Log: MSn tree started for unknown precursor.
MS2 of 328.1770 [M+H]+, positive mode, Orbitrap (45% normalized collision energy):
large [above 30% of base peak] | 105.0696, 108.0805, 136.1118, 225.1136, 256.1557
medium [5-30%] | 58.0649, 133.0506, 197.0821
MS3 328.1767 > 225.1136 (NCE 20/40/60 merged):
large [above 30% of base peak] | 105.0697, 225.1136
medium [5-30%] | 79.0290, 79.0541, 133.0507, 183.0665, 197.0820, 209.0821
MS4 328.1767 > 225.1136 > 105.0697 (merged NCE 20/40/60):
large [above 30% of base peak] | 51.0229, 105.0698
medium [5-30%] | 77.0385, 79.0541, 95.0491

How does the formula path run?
C17H22N5O2+ -(C4H9NO2)-> C13H13N4+ -(C5H4N4)-> C8H9+
Formula: C17H21N5O2
Smiles: C1CC2CC3(CC1N2c1nccnc1C#N)CN(C)C(=O)C(C)O3
